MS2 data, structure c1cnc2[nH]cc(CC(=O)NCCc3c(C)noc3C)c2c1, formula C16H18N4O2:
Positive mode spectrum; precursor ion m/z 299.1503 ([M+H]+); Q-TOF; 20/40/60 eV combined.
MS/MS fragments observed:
mz,intensity,formula
131.0610,999,C8H7N2+
299.1512,670,C16H19N4O2+
159.0559,132,C9H7N2O+
104.0499,96,C7H6N+
141.1029,51,C7H13N2O+
124.0760,49,C7H10NO+
82.0658,37,C5H8N+
